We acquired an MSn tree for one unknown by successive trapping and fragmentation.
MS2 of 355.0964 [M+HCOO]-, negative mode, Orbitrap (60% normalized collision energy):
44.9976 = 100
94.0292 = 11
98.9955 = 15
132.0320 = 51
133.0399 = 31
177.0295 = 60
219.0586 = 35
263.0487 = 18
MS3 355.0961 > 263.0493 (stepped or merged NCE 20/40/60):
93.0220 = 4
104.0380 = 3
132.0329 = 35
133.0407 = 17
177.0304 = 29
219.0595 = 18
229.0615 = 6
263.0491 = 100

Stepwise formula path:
C15H19N2O6S- -(C3H8O3)-> C12H11N2O3S-
- Which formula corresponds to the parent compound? C14H18N2O4S
- Structure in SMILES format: CCOC(=O)CNC(=O)c1ccnc(OC2CCSC2)c1
